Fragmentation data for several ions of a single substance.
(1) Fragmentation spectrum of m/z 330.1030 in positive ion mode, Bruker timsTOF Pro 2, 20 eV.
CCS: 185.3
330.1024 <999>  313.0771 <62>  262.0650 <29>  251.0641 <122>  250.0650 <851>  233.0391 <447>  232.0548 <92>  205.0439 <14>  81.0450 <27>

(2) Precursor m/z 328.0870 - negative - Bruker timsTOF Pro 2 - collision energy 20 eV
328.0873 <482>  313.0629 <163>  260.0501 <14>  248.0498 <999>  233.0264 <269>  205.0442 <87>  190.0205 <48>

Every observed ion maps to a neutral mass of 329.0957 from 330.1030 as [M+H]+; 329.0943 from 328.0870 as [M-H]-.
Which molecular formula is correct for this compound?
C15H15N5O2S
Key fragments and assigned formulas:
from the [M-H]- precursor, 313.0629 C14H11N5O2S-, 248.0498 C11H10N3O2S-, 233.0264 C10H7N3O2S-, 205.0442 C10H9N2OS-
Putative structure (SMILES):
COc1ccc(Nc2nc(C(=O)NCc3ncc[nH]3)cs2)cc1
